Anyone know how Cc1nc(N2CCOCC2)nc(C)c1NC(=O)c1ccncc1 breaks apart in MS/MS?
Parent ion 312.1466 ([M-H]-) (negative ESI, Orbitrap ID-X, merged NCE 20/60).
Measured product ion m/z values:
-----
187.0620, 0.04 "C9H7N4O-"
188.0699, 0.04 "C9H8N4O-"
189.0777, 0.03 "C9H9N4O-"
203.0934, 0.05 "C10H11N4O-"
233.1040, 0.13 "C11H13N4O2-"
264.1252, 0.03 "C15H14N5-"
294.1362, 0.03 "C16H16N5O-"
312.1464, 1.00 "C16H18N5O2-"
-----
